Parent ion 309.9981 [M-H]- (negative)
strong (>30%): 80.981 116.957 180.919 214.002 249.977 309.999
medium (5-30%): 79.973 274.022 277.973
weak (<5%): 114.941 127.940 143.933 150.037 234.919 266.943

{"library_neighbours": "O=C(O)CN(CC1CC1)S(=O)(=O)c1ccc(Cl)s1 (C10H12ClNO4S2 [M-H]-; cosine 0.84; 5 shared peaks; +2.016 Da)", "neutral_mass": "311.0053", "candidate_formulas": "C10H14ClNO4S2 (+0.3 ppm), C12H5N7S2 (+1.9 ppm), C14H5F4NOS (+8.3 ppm); 71 CHNOPSFCl formulas within 10 ppm", "formula": "C10H14ClNO4S2", "rdbe": "4", "smiles": "O=C(OC)C(NS(=O)(=O)c1ccc(Cl)s1)C(C)C", "instrument": "Bruker timsTOF Pro 2", "collision_energy": "20/40/60 eV combined", "ccs": "161.3"}
